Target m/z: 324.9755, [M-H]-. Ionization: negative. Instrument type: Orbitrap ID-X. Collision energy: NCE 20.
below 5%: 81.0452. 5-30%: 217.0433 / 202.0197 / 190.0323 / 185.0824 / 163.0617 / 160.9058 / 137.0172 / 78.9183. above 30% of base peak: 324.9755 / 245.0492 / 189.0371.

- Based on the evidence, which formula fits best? C11H11BrN4OS
- Annotated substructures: amide, thiophene, pyrazole, aryl bromide
- Connectivity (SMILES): CC(=NNC(=O)c1cc(C)[nH]n1)c1ccc(Br)s1
